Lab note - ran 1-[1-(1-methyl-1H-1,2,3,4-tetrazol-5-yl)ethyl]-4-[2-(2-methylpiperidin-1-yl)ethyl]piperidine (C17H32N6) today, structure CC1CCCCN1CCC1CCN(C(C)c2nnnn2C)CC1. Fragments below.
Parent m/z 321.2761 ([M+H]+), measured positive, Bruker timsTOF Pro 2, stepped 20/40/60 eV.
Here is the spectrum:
84.081   56 <C5H10N+>
110.097   184 <C7H12N+>
112.113   71 <C7H14N+>
138.128   353 <C9H16N+>
140.144   999 <C9H18N+>
222.172   62 <C11H20N5+>
237.233   697 <C15H29N2+>
321.277   413 <C17H33N6+>
Collision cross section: 174.1
